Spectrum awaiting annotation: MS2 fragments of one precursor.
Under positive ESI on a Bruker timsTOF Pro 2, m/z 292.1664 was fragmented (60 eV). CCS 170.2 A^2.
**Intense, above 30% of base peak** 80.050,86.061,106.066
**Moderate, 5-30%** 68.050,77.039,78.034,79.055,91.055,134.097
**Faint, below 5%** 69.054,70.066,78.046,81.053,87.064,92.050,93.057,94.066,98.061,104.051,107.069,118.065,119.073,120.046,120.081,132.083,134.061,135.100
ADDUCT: [M+H]+
PRECURSOR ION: C15H22N3O3+
FRAGMENTS: 134.097 C9H12N+, 106.066 C7H8N+, 91.055 C7H7+, 86.061 C4H8NO+, 80.050 C5H6N+, 79.055 C6H7+, 77.039 C6H5+, 68.050 C4H6N+
FORMULA: C15H21N3O3
GROUPS: amide, alcohol, tertiary amine, benzene ring, pyrrolidine
SMILES: CCN(C(=O)CN1CC(O)CC1C(N)=O)c1ccccc1
